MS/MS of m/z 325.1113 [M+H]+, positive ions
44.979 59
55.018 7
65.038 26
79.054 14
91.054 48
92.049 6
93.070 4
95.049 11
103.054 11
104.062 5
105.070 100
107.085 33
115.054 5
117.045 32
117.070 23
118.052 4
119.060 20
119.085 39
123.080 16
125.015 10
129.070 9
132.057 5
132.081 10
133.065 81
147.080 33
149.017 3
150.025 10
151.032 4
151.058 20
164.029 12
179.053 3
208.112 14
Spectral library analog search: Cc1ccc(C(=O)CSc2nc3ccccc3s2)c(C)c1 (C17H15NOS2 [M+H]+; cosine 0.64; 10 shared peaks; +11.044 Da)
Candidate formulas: C17H16N4OS (-1.4 ppm), C14H14F2N4O3 (+1.9 ppm), C13H19ClF2N2O3 (-3.7 ppm); 29 CHNOPSFCl formulas within 5 ppm
MolecularFormula: C17H16N4OS
Which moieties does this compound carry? ketone, thioether, benzene ring
In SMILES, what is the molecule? Cc1ccc(C)c(C(=O)CSc2nnnn2-c2ccccc2)c1
Instrument: Orbitrap ID-X
CE: NCE 60%
